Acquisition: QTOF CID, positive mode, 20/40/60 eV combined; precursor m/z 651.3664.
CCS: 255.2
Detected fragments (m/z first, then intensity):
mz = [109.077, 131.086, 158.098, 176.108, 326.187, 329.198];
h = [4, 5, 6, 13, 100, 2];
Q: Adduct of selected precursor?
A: [2M+H]+
Q: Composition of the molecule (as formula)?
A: C19H23N3O2
Q: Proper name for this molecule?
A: 3-(3,5-dimethyl-1H-pyrazol-4-yl)-1-{3H-spiro[2-benzofuran-1,3'-pyrrolidin]-1'-yl}propan-1-one
Q: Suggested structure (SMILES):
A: Cc1n[nH]c(C)c1CCC(=O)N1CCC2(C1)OCc1ccccc12
